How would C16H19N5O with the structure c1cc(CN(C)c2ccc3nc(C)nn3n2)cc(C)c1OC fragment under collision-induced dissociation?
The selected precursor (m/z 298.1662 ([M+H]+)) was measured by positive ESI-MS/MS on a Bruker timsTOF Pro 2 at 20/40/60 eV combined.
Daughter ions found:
{"mz": 91.055, "int": 138}
{"mz": 119.050, "int": 27}
{"mz": 120.058, "int": 48}
{"mz": 135.081, "int": 626}
{"mz": 162.078, "int": 197}
{"mz": 298.167, "int": 1000}
Ion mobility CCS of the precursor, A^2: 177.0
